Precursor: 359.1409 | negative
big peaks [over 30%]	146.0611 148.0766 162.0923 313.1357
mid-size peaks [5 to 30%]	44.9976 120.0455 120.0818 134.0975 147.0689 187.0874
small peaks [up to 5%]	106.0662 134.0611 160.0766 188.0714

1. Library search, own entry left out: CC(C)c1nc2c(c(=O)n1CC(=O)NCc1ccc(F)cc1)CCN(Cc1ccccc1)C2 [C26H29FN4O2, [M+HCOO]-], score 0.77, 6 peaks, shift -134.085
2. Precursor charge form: [M+HCOO]-
3. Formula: C18H19FN2O2
4. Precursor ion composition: C19H20FN2O4-
5. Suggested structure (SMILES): O=C(COc1ccnc2c1CCCC2)NCc1ccccc1F
6. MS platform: Orbitrap ID-X, MSn scans merged into one pseudo-MS2
7. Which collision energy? stepped or merged NCE 15/20/40/60
